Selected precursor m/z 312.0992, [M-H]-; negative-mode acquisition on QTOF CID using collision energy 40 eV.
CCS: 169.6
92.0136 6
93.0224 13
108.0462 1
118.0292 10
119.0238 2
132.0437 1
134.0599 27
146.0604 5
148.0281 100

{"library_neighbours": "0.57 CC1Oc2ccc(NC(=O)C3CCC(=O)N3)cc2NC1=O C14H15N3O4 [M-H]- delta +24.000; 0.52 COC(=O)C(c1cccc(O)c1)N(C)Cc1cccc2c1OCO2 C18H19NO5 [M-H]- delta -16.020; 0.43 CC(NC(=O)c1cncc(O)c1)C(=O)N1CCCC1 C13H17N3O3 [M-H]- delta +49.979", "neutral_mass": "313.1063", "candidate_formulas": "C16H15N3O4 (+0.7 ppm), C10H24N3O2PS2 (+5.5 ppm), C7H14F3N9S (+6.3 ppm), C14H12FN7O (-7.2 ppm), C19H17ClFN (+10.0 ppm); 46 CHNOPSFCl formulas within 10 ppm", "formula": "C16H15N3O4", "smiles": "OCC1CN(Cc2nc(-c3ccco3)no2)c2ccccc2O1", "name": "(4-{[3-(furan-2-yl)-1,2,4-oxadiazol-5-yl]methyl}-3,4-dihydro-2H-1,4-benzoxazin-2-yl)methanol"}
